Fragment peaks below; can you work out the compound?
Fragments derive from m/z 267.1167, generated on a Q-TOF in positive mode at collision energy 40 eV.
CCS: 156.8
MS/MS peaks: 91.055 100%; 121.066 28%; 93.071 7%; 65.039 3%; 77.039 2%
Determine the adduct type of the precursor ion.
[M+H]+
From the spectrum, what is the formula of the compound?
C13H18N2O2S
Please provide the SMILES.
COc1ccccc1CN(C)C(=O)C1CSCN1
